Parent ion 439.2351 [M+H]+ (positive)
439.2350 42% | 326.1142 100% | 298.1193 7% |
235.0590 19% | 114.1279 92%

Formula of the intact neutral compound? C24H30N4O4
Best-matching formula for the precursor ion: C24H31N4O4+
Top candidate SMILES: CC1CCCC(C)N1C(=O)Cn1nc2c(cc1=O)CN(C(=O)OCc1ccccc1)CC2
Instrument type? Bruker timsTOF Pro 2
Which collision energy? 20 eV
Collision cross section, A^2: 210.2
